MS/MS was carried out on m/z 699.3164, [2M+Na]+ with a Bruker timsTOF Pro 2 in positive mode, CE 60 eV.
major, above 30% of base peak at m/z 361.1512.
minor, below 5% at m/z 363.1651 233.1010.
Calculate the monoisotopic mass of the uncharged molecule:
338.1630
Molecular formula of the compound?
C20H22N2O3
